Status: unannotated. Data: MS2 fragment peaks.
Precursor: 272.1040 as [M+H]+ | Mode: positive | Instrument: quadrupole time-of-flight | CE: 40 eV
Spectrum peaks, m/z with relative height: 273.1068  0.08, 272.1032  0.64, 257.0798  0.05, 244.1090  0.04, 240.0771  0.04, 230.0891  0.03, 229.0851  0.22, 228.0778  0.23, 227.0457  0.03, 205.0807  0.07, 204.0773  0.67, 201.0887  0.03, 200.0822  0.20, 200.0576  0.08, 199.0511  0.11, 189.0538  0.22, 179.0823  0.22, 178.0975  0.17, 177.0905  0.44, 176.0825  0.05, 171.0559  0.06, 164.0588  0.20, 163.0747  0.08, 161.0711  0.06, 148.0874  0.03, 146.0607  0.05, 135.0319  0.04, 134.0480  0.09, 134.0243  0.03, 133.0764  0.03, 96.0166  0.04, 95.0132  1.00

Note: [M+H]+ assumed; M = 272.1040 - 1.0073 = 271.0967 Da.
For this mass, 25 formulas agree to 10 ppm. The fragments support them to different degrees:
C11H14FN3O4 -0.4 ppm, 68%
C14H13N3O3 +3.8 ppm, 95%
C9H14ClN7O +7.0 ppm, 93%
C8H14N7O2P +7.6 ppm, 95%
Equal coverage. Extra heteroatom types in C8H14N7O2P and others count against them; C14H13N3O3 stands (+3.8 ppm, RDBE 10).
Fragments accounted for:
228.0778 C12H10N3O2+, loss of C2H4O
204.0773 C10H10N3O2+, loss of C4H4O
200.0822 C11H10N3O+, loss of C3H4O2
199.0511 C11H7N2O2+, loss of C3H7NO
95.0132 C5H3O2+, loss of C9H11N3O
Solution: N-[2-(dimethylamino)-1,3-benzoxazol-5-yl]furan-3-carboxamide (C14H13N3O3), SMILES CN(C)c1nc2cc(NC(=O)c3ccoc3)ccc2o1.
